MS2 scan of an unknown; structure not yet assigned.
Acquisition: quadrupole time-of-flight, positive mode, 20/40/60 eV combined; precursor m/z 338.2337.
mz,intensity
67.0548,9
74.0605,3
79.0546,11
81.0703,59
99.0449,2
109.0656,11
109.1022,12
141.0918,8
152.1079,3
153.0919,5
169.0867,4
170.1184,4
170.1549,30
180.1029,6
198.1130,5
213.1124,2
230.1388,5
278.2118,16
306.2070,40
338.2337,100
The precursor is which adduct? [M+H]+
Q: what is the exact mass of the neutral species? 337.2253
Fragment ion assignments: 306.2070 C18H28NO3+, 170.1549 C10H20NO+, 81.0703 C6H9+
Suggest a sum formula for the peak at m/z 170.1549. C10H20NO+
Molecular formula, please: C19H31NO4
Which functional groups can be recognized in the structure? ester; amide; methoxy; morpholine
Record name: methyl 4-{1-oxa-4-azaspiro[5.6]dodecane-4-carbonyl}cyclohexane-1-carboxylate
Deduced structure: COC(=O)C1CCC(C(=O)N2CCOC3(CCCCCC3)C2)CC1
